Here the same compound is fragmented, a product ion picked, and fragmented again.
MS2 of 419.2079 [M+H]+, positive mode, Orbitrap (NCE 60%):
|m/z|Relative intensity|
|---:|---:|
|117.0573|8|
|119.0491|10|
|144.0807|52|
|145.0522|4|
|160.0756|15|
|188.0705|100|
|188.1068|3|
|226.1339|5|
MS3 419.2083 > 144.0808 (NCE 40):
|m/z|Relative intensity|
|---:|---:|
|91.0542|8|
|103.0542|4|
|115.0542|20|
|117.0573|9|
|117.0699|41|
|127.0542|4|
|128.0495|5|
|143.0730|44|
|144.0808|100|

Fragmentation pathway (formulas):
C24H27N4O3+ -(C14H17N3O3)-> C10H10N+
FORMULA	C24H26N4O3
SMILES	COc1ccc2c(c1)cc(C(=O)NC(C)C(=O)NCCc1c[nH]c3ccccc13)n2C
